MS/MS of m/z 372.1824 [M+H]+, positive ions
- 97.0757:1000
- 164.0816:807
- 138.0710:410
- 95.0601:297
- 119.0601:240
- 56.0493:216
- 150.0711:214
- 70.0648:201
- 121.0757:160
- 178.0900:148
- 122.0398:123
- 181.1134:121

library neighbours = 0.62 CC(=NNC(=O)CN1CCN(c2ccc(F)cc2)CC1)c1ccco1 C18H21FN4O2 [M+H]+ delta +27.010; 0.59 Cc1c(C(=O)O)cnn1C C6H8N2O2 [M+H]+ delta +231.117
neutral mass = 371.1758
formula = C19H22FN5O2
precursor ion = C19H23FN5O2+
fragments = 164.0816 C8H10N3O+, 138.0710 C8H9FN+, 119.0601 C7H7N2+, 97.0757 C5H9N2+, 95.0601 C5H7N2+
smiles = O=C1NCCCc2nn(CC(=O)N3CCN(c4ccccc4F)CC3)cc21
instrument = Orbitrap ID-X
collision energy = NCE 60%
